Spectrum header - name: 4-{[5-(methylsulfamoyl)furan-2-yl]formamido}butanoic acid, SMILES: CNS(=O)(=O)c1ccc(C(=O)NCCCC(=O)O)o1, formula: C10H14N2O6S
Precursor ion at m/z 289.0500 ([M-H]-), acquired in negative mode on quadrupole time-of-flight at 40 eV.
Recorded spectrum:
63.9629 17 O2S-
64.9713 7 HO2S-
67.0182 3 C4H3O-
67.0208 5
79.9579 7 O3S-
80.9654 9
81.0224 100 C4H3NO-
84.0454 12 C4H6NO-
92.9892 2 CH3NO2S-
93.9966 20 CH4NO2S-
96.0464 14 C5H6NO-
110.0252 10 C5H4NO2-
112.0403 7 C5H6NO2-
132.0114 2 C4H6NO2S-
144.9824 5
160.0071 29 C5H6NO3S-
160.0119 4
192.0544 6
Ion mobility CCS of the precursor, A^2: 156.4
